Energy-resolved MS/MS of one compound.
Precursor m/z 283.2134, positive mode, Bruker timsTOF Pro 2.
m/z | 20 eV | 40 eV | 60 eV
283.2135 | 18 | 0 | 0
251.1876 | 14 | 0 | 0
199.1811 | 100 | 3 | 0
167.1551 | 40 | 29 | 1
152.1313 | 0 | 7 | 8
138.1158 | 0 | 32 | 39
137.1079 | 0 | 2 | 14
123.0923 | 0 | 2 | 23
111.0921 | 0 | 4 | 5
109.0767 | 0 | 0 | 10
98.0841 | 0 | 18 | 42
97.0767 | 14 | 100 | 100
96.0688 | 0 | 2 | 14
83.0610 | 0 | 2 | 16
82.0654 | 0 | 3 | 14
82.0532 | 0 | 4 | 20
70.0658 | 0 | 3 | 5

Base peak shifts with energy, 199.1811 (C11H23N2O+) first, then 97.0767 (C5H9N2+) at the top of the ramp.
Question: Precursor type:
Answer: [M+H]+
Question: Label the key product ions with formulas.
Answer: 251.1876 C13H23N4O+, 199.1811 C11H23N2O+, 167.1551 C10H19N2+, 138.1158 C8H14N2+, 137.1079 C8H13N2+, 123.0923 C7H11N2+, 109.0767 C6H9N2+, 97.0767 C5H9N2+
Question: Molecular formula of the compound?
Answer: C14H26N4O2
Question: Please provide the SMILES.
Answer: CCC(C)(CN1CCN(C)C(c2nc(C)no2)C1)OC
